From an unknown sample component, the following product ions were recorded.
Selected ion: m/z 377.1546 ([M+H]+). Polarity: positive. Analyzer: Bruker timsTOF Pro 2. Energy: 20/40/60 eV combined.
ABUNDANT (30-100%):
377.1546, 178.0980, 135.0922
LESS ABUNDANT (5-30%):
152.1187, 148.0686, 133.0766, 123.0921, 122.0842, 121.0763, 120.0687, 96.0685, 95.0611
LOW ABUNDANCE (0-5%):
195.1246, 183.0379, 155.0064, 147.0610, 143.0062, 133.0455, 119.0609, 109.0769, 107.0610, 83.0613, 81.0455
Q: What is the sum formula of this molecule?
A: C19H22ClFN4O
Q: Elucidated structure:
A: Cn1ccnc1C1CCN(C(=O)NCC2(c3ccc(F)cc3Cl)CC2)C1
